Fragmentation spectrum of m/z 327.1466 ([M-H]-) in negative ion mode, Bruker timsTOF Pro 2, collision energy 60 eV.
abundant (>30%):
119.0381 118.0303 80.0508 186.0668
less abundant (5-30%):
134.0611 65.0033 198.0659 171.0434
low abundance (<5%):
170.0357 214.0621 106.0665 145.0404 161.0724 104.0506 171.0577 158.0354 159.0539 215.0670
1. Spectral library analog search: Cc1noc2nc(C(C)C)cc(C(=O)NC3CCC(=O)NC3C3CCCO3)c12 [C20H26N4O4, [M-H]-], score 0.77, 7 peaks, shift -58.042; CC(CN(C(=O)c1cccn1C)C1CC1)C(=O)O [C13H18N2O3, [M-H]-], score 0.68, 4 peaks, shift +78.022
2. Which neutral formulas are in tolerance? C17H20N4O3 (+1.0 ppm), C17H28O2S2 (+2.5 ppm), C14H26F2O4S (+5.8 ppm); 45 CHNOPSFCl formulas within 10 ppm
3. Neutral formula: C17H20N4O3
4. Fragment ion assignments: 186.0668 C10H8N3O-, 118.0303 C7H4NO-, 80.0508 C5H6N-
5. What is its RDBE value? 10
6. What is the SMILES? CCc1onc(C)c1NC(=O)c1cc(C(C)C)nc2onc(C)c12
